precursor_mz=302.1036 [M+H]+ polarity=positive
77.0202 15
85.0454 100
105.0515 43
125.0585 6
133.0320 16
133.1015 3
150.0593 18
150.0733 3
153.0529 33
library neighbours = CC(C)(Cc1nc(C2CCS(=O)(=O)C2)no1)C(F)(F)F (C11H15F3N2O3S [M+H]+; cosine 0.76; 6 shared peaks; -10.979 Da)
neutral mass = 301.0959
formula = C11H18F3NO3S
fragments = 153.0529 C6H8F3O+, 150.0593 C5H12NO2S+, 133.0320 C5H9O2S+, 105.0515 C5H7F2+, 85.0454 C5H6F+
groups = amide; sulfone; trifluoromethyl
smiles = CC1(NC(=O)CC(C)(C)C(F)(F)F)CCS(=O)(=O)C1
instrument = Bruker timsTOF Pro 2
collision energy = 40 eV
ccs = 158.4
